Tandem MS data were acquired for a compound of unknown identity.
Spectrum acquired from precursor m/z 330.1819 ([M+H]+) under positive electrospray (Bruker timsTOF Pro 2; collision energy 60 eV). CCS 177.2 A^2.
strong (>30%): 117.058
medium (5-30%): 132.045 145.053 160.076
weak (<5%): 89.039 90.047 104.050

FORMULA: C18H23N3O3
NAME: 2-{1-[2-(5-methoxy-1H-indol-1-yl)acetyl]piperidin-4-yl}acetamide
SMILES: COc1ccc2c(ccn2CC(=O)N2CCC(CC(N)=O)CC2)c1
